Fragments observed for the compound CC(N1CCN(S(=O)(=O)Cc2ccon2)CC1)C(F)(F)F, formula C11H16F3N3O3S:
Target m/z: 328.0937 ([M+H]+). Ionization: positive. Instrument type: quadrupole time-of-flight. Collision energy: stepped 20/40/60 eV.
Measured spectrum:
mz | Height | Annotation
---: | ---: | ---:
90.0720 | 27 | 
98.0845 | 34 | 
113.1081 | 235 | C6H13N2+
120.0626 | 70 | C5H8F2N+
140.0691 | 1000 | C5H9F3N+
152.0687 | 37 | C6H9F3N+
162.0969 | 136 | 
181.0953 | 77 | C7H12F3N2+
182.1031 | 124 | 
183.1111 | 376 | C7H14F3N2+
195.1107 | 46 | 
328.0942 | 701 | C11H17F3N3O3S+
Ion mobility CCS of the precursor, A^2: 158.3
